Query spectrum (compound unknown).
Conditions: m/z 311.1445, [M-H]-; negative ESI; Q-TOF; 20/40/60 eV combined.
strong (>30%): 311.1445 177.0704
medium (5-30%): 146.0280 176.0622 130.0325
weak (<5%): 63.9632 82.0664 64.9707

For [M-H]- the neutral molecule weighs 311.1445 + 1.0073 = 312.1518.
Formula: C15H24N2O3S, +3.2 ppm, RDBE 5 (one of 35 candidates at 10 ppm).
Diagnostic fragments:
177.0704 C6H13N2O2S-, loss of C9H10O
176.0622 C6H12N2O2S-, loss of C9H11O
146.0280 C5H8NO2S-, loss of C10H15NO
130.0325 C5H8NOS-, loss of C10H15NO2
63.9632 O2S-, loss of C15H23N2O
The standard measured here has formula C15H24N2O3S and structure COCc1ccccc1CS(=O)(=O)NC1(CN)CCCC1.
